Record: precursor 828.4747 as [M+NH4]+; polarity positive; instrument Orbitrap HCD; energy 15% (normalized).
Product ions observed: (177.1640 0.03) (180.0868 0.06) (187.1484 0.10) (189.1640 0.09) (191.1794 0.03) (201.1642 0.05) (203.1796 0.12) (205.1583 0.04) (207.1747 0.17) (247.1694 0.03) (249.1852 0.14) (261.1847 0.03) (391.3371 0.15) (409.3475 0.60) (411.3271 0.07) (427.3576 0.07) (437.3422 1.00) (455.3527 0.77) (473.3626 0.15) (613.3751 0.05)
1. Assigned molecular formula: C42H66O15
2. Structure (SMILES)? CC1(C)CCC2(C(=O)OC3OC(CO)C(O)C(O)C3O)CCC3(C)C(=CCC4C5(C)CC(O)C(OC6OC(C(=O)O)C(O)C(O)C6O)C(C)(C)C5CCC43C)C2C1
